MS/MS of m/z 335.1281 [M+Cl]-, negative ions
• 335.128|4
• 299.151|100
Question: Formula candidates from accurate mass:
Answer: C16H20N4O2 (+0.2 ppm), C8H24N6O4S (+2.4 ppm), C10H26Cl2N6 (-3.0 ppm), C11H21ClN8 (+3.1 ppm); 13 CHNOPSFCl formulas within 5 ppm
Question: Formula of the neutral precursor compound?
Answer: C16H20N4O2
Question: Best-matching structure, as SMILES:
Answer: CC(NC(=O)C1CCN(C)C(=O)C1)c1nc2ccccc2[nH]1
Question: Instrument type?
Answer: Orbitrap ID-X
Question: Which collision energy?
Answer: 15% (normalized)
